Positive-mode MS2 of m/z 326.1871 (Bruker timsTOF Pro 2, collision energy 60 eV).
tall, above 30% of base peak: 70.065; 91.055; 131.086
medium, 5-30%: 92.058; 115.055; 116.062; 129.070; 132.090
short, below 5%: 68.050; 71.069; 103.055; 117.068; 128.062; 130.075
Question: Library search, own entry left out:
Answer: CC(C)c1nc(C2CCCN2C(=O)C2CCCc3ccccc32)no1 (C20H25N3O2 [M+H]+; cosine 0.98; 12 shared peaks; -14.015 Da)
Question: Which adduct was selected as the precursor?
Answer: [M+H]+
Question: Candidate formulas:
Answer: C14H26F3N3S (-0.4 ppm), C19H23N3O2 (+2.4 ppm), C9H21F2N9O2 (+3.7 ppm), C11H28ClN7S (-5.3 ppm); 28 CHNOPSFCl formulas within 10 ppm
Question: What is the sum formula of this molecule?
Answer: C19H23N3O2
Question: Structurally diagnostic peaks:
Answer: 91.055 = benzyl/tropylium; 70.065 = pyrrolinium (proline/pyrrolidine immonium)
Question: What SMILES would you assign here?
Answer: Cc1nc(C2CCCN2C(=O)CC2CCCc3ccccc32)no1
